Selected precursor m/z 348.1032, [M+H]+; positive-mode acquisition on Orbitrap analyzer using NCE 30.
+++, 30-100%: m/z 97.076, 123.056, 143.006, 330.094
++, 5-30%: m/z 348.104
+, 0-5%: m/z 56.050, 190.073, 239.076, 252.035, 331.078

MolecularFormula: C16H15ClFN5O
Enter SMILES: Cc1nn(C)cc1C(=O)Nc1ccn(Cc2c(F)cccc2Cl)n1
